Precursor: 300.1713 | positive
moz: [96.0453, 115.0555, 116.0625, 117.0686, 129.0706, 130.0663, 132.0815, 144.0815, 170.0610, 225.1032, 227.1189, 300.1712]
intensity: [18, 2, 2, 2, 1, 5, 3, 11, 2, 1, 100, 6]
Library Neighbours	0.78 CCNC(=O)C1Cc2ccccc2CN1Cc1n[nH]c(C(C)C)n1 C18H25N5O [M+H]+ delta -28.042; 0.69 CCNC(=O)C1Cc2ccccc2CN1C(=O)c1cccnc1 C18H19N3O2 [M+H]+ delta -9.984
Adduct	[M+H]+
Candidate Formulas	C10H21N9S (-0.1 ppm), C17H21N3O2 (+2.2 ppm), C14H25ClF3N (+4.2 ppm), C9H25N5O4S (+4.3 ppm), C12H19F2N7 (-9.9 ppm); 22 CHNOPSFCl formulas within 10 ppm
Formula	C17H21N3O2
Groups	amide, tertiary amine, benzene ring
Smiles	CCNC(=O)C1Cc2ccccc2CN1Cc1cc(C)no1
Instrument	Bruker timsTOF Pro 2
Collision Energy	stepped 20/40/60 eV
Ccs	170.4
